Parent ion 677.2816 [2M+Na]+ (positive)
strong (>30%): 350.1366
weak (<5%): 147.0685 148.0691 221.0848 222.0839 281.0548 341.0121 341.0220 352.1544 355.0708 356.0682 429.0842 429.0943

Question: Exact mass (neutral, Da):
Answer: 327.1471
Question: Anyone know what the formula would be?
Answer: C19H21NO4
Question: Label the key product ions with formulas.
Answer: 350.1366 C19H21NNaO4+
Question: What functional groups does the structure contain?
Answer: amide, methoxy, benzene ring
Question: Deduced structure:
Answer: O1CC(CN(C)C(=O)Cc2ccccc2OC)Oc2ccccc21
Question: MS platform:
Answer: Bruker timsTOF Pro 2
Question: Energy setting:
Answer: stepped 20/40/60 eV
Question: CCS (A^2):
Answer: 239.9
